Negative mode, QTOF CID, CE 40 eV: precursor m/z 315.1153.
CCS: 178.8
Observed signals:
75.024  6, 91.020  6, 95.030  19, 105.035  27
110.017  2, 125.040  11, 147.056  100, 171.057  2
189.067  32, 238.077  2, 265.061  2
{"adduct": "[M-H]-", "neutral_mass": "316.1223", "precursor_ion": "C17H16FN2O3-", "fragments": "189.067 C10H9N2O2-, 147.056 C8H7N2O-, 105.035 C7H5O-", "formula": "C17H17FN2O3", "rdbe": "10", "groups": "amide; methoxy; benzene ring; aryl fluoride", "smiles": "c1(F)c(OC)cccc1C(=O)Nc1cccc(NC(C)=O)c1C"}
